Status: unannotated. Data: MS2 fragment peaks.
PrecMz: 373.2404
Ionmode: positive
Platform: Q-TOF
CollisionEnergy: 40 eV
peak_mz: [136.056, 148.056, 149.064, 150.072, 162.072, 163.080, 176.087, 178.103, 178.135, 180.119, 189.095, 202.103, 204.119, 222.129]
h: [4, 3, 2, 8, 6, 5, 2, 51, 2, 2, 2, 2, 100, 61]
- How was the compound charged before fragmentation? [M+H]+
- State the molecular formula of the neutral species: C21H29FN4O
- Which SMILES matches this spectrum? CC(Nc1nccc(C(C)(C)C)n1)c1cc(F)ccc1N1CCC(O)CC1
